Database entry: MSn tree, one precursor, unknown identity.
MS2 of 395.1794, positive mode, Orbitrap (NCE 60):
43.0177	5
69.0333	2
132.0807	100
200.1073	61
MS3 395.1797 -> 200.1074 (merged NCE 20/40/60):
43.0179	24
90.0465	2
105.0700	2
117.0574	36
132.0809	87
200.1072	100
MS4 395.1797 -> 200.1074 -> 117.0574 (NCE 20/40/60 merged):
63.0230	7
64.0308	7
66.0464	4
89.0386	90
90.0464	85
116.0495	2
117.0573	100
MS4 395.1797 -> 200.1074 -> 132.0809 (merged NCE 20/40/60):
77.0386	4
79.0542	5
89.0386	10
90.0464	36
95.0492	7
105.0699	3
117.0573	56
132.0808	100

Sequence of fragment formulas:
C23H27N2O2S+ -(C10H13NOS)-> C13H14NO+ -(C4H4O)-> C9H10N+
Q: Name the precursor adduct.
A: [M+H]+
Q: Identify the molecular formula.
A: C23H26N2O2S
Q: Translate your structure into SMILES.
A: CCc1ccc(-c2nc(CSCC(=O)NCCc3ccccc3)c(C)o2)cc1
Q: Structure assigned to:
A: iCRT3
